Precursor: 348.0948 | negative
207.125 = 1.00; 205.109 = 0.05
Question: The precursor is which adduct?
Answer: [M-H]-
Question: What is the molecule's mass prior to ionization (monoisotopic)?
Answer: 349.1031
Question: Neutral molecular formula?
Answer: C15H19N5OS2
Question: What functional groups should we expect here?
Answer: tertiary amine, urea, piperidine, piperazine, thiophene
Question: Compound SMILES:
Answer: O=C(Nc1nnc(-c2ccsc2)s1)N1CCN2CCCCC2C1
Question: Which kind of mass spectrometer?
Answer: Bruker timsTOF Pro 2
Question: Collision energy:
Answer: 60 eV
Question: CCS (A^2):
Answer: 191.0
